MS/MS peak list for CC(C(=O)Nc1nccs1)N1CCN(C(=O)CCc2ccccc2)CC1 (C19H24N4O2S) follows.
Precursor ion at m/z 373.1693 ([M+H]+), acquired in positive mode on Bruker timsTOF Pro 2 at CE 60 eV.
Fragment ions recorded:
#1 [105.0703,100] C8H9+
#2 [113.1078,60] C6H13N2+
#3 [91.0544,54] C7H7+
#4 [70.0652,24] C4H8N+
#5 [202.1237,18] C13H16NO+
#6 [84.0808,12] C5H10N+
#7 [98.0841,12] C5H10N2+
#8 [79.0541,6] C6H7+
#9 [103.0546,5] C8H7+
#10 [77.0386,5] C6H5+
#11 [176.1075,4] C11H14NO+
#12 [84.0684,4] C4H8N2+
#13 [245.1664,3] C15H21N2O+
#14 [96.0813,3] C6H10N+
#15 [72.0806,2] C4H10N+
#16 [68.0499,2] C4H6N+
CCS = 180.7
